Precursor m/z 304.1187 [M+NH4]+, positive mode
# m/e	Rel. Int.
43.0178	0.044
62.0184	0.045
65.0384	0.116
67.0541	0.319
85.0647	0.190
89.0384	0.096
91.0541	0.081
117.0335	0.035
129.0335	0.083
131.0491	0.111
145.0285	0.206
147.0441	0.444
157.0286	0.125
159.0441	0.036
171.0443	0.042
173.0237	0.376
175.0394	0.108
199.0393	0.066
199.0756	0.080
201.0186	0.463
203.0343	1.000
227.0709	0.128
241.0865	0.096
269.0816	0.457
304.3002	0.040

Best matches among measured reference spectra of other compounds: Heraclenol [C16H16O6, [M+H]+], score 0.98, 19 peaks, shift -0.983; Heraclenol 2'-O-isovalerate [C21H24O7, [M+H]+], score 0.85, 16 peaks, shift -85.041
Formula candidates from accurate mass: C9H14N6O3S (+0.2 ppm), C10H20Cl2N2O3 (-0.8 ppm), C13H15FO6 (-1.4 ppm), C17H10N4O (-2.1 ppm), C16H14O5 (+2.6 ppm); 19 CHNOPSFCl formulas within 5 ppm
Proposed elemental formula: C16H14O5
Single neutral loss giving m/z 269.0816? H5NO
So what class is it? Phenylpropanoids and polyketides > Coumarins and derivatives > Furanocoumarins
Classify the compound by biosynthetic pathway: Shikimates and Phenylpropanoids > Coumarins
Chemical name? Heraclenin
Putative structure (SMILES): CC1(C)OC1COc1c2occc2cc2ccc(=O)oc12
Organism(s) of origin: Prangos uloptera, Ammi majus, Stauranthus perforatus, Phebalium filifolium and others
Instrument: Orbitrap ID-X
Which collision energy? stepped or merged NCE 20/30/60
